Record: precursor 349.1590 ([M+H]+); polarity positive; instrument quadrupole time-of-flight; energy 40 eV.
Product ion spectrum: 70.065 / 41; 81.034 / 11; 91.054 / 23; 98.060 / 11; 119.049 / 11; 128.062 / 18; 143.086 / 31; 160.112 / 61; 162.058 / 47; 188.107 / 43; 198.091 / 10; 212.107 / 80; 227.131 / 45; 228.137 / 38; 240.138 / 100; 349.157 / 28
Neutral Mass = 348.1508
Formula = C18H24N2O3S
Fragments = 240.138 C16H18NO+; 212.107 C14H14NO+; 160.112 C11H14N+
Smiles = CCS(=O)(=O)N1CCCC1c1nc(-c2ccccc2)c(C(C)C)o1
Name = 2-[1-(ethanesulfonyl)pyrrolidin-2-yl]-4-phenyl-5-(propan-2-yl)-1,3-oxazole
